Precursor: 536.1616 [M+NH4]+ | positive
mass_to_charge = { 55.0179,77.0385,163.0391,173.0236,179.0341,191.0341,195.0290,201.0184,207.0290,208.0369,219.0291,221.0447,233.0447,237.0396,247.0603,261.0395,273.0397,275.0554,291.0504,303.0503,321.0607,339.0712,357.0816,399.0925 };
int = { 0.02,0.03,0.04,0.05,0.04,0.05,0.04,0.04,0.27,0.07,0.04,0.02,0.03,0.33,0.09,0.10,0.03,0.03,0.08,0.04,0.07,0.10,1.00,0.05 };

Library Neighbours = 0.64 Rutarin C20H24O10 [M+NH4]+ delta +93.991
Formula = C21H26O15
Fragments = 357.0816 C15H17O10+, 237.0396 C11H9O6+, 207.0290 C10H7O5+
Class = Phenylpropanoids and polyketides > Coumarins and derivatives > Coumarin glycosides
Groups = phenol, alcohol, glycoside, benzene ring
Smiles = O=c1ccc2c(O)c(C3OC(CO)C(O)C(O)C3O)c(O)c(OC3OC(CO)C(O)C(O)C3O)c2o1
Instrument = Orbitrap ID-X, MSn scans merged into one pseudo-MS2
Collision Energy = stepped or merged NCE 15/20/40/60
